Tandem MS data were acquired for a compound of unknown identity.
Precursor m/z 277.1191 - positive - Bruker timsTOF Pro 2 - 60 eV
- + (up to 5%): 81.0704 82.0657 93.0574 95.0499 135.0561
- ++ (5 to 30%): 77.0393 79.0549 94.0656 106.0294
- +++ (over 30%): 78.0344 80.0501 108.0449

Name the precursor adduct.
[M+H]+
Assign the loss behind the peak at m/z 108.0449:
C8H11NO3
What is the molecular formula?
C14H16N2O4
Which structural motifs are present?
carboxylic acid; amide; pyridine; pyrrolidine
Write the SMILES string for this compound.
O=C(c1cccnc1)N1CC2COCCC2(C(=O)O)C1
